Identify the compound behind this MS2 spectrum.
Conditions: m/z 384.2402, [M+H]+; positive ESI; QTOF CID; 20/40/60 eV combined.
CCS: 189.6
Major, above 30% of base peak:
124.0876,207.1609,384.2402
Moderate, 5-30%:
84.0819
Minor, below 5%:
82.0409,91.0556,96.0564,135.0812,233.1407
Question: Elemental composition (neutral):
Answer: C21H29N5O2
Question: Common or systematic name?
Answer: N-[(2-ethoxyphenyl)methyl]-2-{5H,6H,7H,8H-[1,2,4]triazolo[4,3-a]pyridin-3-yl}piperidine-1-carboxamide
Question: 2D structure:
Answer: CCOc1ccccc1CNC(=O)N1CCCCC1c1nnc2n1CCCC2
